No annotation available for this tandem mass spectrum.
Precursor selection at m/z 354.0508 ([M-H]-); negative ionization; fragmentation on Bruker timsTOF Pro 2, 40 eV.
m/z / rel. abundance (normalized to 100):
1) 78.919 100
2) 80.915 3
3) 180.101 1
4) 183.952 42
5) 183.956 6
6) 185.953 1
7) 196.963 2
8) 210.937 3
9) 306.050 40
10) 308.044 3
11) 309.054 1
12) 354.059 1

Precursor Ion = C16H18BrFNO2-
Fragments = 306.050 C15H17BrNO-, 78.919 Br-
Formula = C16H19BrFNO2
Groups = carboxylic acid; tertiary amine; benzene ring; pyrrolidine; aryl fluoride; aryl bromide
Smiles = O=C(O)C1CC2CCCCC2N1Cc1cc(Br)ccc1F
